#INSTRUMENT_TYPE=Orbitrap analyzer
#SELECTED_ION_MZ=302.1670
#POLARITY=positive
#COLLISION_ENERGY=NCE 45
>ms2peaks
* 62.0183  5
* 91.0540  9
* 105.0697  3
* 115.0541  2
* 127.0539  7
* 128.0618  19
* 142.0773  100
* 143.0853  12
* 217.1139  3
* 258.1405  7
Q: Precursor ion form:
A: [M+H]+
Q: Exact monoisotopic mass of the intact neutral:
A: 301.1590
Q: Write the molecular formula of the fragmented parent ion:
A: C17H21FN3O+
Q: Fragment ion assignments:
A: 143.0853 C11H11+, 142.0773 C6H9FN3+, 128.0618 C5H7FN3+, 127.0539 C10H7+, 91.0540 C7H7+
Q: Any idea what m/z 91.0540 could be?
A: C7H7+
Q: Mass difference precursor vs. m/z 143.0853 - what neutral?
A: C6H10FN3O
Q: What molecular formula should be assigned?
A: C17H20FN3O
Q: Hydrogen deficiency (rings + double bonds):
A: 9
Q: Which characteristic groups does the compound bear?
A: alcohol, aniline nitrogen, benzene ring, pyrimidine, aryl fluoride
Q: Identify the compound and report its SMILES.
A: CCc1ncnc(NCC2(c3ccccc3)CC(O)C2)c1F
